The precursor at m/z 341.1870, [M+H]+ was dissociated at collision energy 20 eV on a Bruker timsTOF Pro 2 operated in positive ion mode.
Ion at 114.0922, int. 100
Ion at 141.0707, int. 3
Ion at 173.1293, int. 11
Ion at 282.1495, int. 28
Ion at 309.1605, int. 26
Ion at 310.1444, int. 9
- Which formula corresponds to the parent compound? C20H24N2O3
- Which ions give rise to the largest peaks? 309.1605 C19H21N2O2+, 282.1495 C18H20NO2+, 114.0922 C6H12NO+
- Give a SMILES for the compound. CNC(=O)C1(COC)CCCN1C(=O)Cc1cccc2ccccc12
